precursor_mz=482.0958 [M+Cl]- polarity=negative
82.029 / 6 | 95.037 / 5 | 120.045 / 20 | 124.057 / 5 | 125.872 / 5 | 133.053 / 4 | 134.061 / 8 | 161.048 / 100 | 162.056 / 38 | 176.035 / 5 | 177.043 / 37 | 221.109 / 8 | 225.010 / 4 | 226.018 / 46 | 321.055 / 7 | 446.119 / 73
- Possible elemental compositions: C21H22FN3O5S (0.0 ppm), C17H25ClF3NO7 (-1.7 ppm), C12H22ClF3N9O2P (-2.4 ppm), C15H25Cl2F6N3O (-3.3 ppm); 129 CHNOPSFCl formulas within 5 ppm
- Proposed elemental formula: C21H22FN3O5S
- Precursor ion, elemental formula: C21H22ClFN3O5S-
- Exercise: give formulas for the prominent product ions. 446.119 C21H21FN3O5S-, 221.109 C12H14FN2O-, 162.056 C9H8NO2-, 134.061 C8H8NO-, 120.045 C7H6NO-
- Annotation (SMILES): c12cc(S(=O)(=O)N3CCCC3C(=O)Nc3ccc(C)c(F)c3)c(C)cc1NC(=O)CO2
- Instrument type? Orbitrap ID-X, MSn scans merged into one pseudo-MS2
- CE: stepped or merged NCE 15/20/40/60
